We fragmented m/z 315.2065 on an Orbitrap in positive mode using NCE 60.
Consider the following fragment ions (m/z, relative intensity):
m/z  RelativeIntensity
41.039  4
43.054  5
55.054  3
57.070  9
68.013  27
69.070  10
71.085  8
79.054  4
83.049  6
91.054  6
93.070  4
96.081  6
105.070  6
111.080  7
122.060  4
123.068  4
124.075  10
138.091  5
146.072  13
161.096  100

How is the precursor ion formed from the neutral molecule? [M+H]+. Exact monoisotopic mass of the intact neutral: 314.1994. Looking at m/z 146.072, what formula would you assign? C10H10O+. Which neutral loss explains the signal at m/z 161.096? C8H14N2O. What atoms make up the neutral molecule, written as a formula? C19H26N2O2. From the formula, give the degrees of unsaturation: 8. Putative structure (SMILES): c1(C(=O)NNC2=CC(=O)CC(C)(C)C2)ccc(C(C)(C)C)cc1.
